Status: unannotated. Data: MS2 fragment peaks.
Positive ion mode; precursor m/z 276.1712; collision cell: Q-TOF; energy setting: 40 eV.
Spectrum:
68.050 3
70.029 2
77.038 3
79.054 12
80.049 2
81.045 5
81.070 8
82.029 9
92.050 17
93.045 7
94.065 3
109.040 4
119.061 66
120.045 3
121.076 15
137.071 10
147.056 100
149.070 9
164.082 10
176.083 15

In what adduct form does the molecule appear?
[M+H]+
What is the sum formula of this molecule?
C15H21N3O2
Best-matching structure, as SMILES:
COCC1(CCNC(=O)c2cnc(C3CC3)nc2)CC1
